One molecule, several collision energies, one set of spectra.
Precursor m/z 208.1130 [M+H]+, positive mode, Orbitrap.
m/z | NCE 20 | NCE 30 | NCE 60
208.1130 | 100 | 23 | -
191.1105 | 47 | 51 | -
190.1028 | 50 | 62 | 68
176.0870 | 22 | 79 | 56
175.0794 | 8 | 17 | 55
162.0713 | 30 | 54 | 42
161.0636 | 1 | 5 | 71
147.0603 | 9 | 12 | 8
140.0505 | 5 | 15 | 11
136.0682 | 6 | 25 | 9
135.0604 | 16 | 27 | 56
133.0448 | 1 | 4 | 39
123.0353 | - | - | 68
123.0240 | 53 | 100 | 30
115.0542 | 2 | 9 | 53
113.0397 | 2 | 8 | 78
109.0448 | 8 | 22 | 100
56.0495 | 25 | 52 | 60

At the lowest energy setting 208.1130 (C12H15FNO+) is the base peak; at the highest, 109.0448 (C7H6F+) is.
formula: C12H14FNO
smiles: CCC(=NO)C(C)=Cc1ccc(F)cc1
